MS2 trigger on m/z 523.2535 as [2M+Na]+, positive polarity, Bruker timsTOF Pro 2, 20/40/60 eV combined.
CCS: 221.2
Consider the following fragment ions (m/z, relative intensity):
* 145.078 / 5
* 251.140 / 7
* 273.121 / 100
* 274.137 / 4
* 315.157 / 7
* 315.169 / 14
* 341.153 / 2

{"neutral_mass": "250.1317", "formula": "C13H18N2O3", "groups": "amide, pyridine", "smiles": "CCc1cccnc1C(=O)NCC1COCCO1"}
